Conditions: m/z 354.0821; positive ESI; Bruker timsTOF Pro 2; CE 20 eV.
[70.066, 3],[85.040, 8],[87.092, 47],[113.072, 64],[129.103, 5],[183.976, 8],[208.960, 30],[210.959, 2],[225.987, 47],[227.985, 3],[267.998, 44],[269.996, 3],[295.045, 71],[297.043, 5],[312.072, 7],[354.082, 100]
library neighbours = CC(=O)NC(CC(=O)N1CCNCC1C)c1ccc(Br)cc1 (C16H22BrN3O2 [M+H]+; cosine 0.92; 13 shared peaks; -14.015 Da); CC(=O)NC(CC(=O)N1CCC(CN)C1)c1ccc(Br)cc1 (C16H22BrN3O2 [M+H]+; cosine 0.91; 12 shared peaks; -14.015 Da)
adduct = [M+H]+
formula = C15H20BrN3O2
groups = amide, primary amine, benzene ring, pyrrolidine, aryl bromide
smiles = C(C(=O)N1CCC(N)C1)C(NC(C)=O)c1ccc(Br)cc1
